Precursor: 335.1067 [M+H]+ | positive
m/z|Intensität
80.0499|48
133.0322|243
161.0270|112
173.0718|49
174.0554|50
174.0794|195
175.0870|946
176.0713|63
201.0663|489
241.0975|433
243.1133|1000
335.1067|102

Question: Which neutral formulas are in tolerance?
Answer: C16H18N2O4S (+2.1 ppm), C13H16F2N2O6 (+5.3 ppm), C16H18F4OS (-6.1 ppm), C11H16F2N6O2S (-8.8 ppm), C13H14N6O5 (-9.4 ppm); 88 CHNOPSFCl formulas within 10 ppm
Question: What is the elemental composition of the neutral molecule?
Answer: C16H18N2O4S
Question: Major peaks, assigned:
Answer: 243.1133 C14H15N2O2+, 241.0975 C14H13N2O2+, 201.0663 C11H9N2O2+, 175.0870 C10H11N2O+, 174.0794 C10H10N2O+, 173.0718 C10H9N2O+, 161.0270 C6H9O3S+, 133.0322 C5H9O2S+
Question: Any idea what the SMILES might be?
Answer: O=C(CC1CCS(=O)(=O)C1)Nc1ccc2nc(C3CC3)oc2c1
Question: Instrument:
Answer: Bruker timsTOF Pro 2
Question: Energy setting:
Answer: 40 eV
Question: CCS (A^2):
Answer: 183.5
